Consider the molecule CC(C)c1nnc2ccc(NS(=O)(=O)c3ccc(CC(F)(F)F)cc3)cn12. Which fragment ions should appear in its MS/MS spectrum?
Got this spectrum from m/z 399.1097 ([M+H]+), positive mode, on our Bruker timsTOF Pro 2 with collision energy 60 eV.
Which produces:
dominant [30-100%]: [80.038 / 109.046 / 148.075 / 161.083]
intermediate [5-30%]: [108.057 / 121.064 / 139.036 / 159.042 [C8H6F3+] / 175.098 [C9H11N4+] / 176.106]
minor [0-5%]: [134.072 / 187.048]
CCS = 189.1
